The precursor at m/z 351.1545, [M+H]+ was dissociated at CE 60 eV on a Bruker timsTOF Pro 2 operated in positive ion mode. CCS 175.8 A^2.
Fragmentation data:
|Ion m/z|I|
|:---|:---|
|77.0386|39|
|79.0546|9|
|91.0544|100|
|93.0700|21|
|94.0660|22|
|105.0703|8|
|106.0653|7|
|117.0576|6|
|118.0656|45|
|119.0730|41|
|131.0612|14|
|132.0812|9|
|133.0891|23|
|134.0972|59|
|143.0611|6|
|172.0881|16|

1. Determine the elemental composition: C16H17F3N6
2. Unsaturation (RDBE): 10
3. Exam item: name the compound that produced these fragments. N-{[3-(dimethylamino)phenyl]methyl}-N-methyl-2-(trifluoromethyl)-9H-purin-6-amine
4. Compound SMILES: CN(C)c1cccc(CN(C)c2nc(C(F)(F)F)nc3[nH]cnc23)c1
